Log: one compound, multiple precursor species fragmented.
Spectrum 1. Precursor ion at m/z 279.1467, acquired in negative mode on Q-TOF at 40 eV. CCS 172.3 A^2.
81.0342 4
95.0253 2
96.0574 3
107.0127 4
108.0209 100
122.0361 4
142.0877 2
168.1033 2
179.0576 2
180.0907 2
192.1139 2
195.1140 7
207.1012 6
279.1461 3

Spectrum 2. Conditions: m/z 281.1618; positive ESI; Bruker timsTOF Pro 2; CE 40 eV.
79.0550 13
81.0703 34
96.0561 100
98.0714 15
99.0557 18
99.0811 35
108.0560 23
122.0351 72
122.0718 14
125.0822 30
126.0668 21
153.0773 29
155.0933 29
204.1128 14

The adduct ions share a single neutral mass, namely 280.1540 from 279.1467 as [M-H]-; 280.1545 from 281.1618 as [M+H]+.
{"formula": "C13H20N4O3", "fragments": "from the [M+H]+ precursor, 125.0822 C5H9N4+, 122.0351 C5H4N3O+, 99.0811 C6H11O+, 96.0561 C4H6N3+, 81.0703 C6H9+", "smiles": "CNC(=O)Cn1cc(NC(=O)C2CCCOC2C)cn1", "name": "2-methyl-N-{1-[(methylcarbamoyl)methyl]-1H-pyrazol-4-yl}oxane-3-carboxamide"}
